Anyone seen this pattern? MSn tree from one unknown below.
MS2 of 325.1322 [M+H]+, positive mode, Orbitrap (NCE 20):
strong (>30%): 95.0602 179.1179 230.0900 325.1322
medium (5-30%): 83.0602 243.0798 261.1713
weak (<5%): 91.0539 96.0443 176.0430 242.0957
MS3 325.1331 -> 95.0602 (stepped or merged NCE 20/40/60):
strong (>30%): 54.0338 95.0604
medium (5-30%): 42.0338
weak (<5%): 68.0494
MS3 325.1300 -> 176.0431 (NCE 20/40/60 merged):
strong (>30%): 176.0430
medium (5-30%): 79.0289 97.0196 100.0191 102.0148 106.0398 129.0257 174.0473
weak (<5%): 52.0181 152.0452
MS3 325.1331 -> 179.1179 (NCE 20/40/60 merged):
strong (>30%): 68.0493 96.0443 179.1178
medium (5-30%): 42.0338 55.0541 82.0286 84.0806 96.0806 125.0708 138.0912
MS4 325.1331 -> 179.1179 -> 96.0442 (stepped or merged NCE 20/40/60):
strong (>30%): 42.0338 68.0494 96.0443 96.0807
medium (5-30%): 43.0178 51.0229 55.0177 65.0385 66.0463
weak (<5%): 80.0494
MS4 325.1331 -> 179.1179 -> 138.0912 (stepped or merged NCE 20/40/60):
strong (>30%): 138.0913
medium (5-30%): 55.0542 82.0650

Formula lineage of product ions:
C14H21N4O3S+ -(C9H14N2O3S)-> C5H7N2+
C14H21N4O3S+ -(C4H6N2O2S)-> C10H15N2O+ -(C5H9N)-> C5H6NO+
C14H21N4O3S+ -(C4H6N2O2S)-> C10H15N2O+ -(C2H3N)-> C8H12NO+
{"formula": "C14H20N4O3S", "smiles": "c1cn(C)c(S(=O)(=O)C2CCN(Cc3cc(C)no3)CC2)n1"}
